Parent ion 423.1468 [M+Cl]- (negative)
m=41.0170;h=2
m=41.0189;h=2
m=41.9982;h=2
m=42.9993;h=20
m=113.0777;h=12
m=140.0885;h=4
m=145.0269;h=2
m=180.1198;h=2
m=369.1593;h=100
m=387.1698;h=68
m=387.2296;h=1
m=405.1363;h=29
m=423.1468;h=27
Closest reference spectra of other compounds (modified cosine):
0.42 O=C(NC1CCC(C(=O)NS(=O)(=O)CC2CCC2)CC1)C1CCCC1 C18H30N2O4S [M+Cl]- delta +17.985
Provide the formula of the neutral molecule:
C17H24BF3N2O4
What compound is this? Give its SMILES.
N(C(=O)c1ccccc1C(F)(F)F)C(C)(C)C(=O)NC(CC(C)C)B(O)O
Instrument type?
Orbitrap ID-X
CE:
stepped or merged NCE 15/20/60
